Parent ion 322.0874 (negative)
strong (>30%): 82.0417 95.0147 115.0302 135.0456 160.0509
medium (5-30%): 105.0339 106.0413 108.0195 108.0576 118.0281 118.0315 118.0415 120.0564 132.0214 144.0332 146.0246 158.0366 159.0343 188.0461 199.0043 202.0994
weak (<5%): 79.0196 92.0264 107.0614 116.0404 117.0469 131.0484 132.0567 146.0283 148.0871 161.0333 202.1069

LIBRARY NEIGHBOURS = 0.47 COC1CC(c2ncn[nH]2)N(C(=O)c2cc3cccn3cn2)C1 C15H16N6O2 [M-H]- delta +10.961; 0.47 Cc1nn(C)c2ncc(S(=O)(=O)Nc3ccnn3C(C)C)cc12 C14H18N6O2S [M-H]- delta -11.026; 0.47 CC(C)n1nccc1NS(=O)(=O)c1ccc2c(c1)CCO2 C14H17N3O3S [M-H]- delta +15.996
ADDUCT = [M-H]-
FORMULA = C14H17N3O4S
GROUPS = sulfonamide, benzene ring, pyrazole
SMILES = CC(C)n1nccc1NS(=O)(=O)c1ccc2c(c1)OCCO2
INSTRUMENT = Bruker timsTOF Pro 2
COLLISION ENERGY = 60 eV
CCS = 175.0
